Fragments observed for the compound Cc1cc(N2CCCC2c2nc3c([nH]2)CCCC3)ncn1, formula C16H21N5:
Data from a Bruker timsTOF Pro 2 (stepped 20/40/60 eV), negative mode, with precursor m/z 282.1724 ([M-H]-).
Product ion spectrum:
mz[81.0449]=5
mz[108.0568]=89
mz[133.0766]=100
mz[161.1084]=13
mz[173.1061]=14
mz[282.1725]=23
Collision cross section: 172.5
